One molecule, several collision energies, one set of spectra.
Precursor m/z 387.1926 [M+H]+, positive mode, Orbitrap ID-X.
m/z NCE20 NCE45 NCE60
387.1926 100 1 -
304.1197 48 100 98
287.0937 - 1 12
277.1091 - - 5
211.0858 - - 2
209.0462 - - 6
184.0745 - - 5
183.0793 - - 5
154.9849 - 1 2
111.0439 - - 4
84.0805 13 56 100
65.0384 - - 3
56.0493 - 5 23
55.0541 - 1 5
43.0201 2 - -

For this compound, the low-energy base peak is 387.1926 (C22H23N6O+) and the high-energy base peak is 84.0805 (C5H10N+).
FORMULA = C22H22N6O
CLASS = Benzenoids > Benzene and substituted derivatives > Diphenylethers
SMILES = Nc1ncnc2c1c(-c1ccc(Oc3ccccc3)cc1)nn2C1CCCNC1
NAME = Btk inhibitor 1
